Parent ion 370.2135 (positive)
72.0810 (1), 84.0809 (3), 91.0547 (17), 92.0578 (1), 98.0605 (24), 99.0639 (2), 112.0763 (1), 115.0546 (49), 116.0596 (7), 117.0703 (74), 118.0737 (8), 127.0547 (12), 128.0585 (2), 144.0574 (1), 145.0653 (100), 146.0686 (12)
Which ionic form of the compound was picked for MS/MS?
[M+H]+
What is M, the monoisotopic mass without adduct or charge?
369.2052
Predicted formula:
C21H27N3O3
Diagnostic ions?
84.0809 = tetrahydropyridinium (piperidine type)
Resolved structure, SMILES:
CC(NC(=O)C1CCCN(C(=O)N2CCCC2)C1)c1cc2ccccc2o1
Instrument:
Bruker timsTOF Pro 2
Which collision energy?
60 eV
Collision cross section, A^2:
197.0
